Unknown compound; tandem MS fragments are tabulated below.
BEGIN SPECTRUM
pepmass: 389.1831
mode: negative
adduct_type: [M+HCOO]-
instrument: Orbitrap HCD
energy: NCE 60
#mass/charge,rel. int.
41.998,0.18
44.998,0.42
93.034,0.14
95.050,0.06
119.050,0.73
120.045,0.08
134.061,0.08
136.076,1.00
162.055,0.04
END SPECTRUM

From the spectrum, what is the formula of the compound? C18H24N4O3. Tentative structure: Cc1c(C2OCCC2NC(=O)NC(C)c2cccc(O)c2)cnn1C.
